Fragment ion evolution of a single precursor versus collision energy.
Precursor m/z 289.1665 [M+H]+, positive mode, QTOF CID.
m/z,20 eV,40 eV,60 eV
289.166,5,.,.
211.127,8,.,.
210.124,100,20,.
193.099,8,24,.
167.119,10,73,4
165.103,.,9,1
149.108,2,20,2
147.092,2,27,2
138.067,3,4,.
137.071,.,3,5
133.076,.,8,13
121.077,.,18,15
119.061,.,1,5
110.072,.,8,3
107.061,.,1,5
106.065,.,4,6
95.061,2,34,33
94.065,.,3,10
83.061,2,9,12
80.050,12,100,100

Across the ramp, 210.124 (C10H16N3O2+) is the base peak at the low end and 80.050 (C5H6N+) at the high end.
Formula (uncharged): C15H20N4O2. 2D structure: C1COC(c2ccnn2C)C(C(=O)NCc2ccc[nH]2)C1.
